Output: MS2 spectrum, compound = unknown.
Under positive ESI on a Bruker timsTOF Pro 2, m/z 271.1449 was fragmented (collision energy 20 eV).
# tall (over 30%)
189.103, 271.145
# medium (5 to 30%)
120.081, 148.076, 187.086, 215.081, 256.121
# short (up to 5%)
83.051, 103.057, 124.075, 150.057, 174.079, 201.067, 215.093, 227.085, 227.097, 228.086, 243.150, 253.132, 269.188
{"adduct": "[M+H-H2O]+", "fragments": "256.121 C15H16N2O2+, 243.150 C15H19N2O+, 215.081 C12H11N2O2+, 189.103 C11H13N2O+, 187.086 C11H11N2O+, 174.079 C10H10N2O+, 148.076 C9H10NO+, 120.081 C8H10N+", "neutral_losses": "CH3 (a methyl radical) to 256.121; CO (carbon monoxide) to 243.150", "formula": "C16H20N2O3", "smiles": "Cc1ccc(NC(=O)c2cc(CCC(C)O)on2)c(C)c1"}
